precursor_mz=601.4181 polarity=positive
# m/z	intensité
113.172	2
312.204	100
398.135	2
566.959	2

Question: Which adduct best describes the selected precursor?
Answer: [2M+Na]+
Question: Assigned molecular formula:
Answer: C17H27N3O
Question: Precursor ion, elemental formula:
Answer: C34H54N6NaO2+
Question: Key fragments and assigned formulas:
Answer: 312.204 C17H27N3NaO+
Question: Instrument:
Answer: Bruker timsTOF Pro 2
Question: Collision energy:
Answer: 40 eV
Question: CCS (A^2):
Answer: 253.1
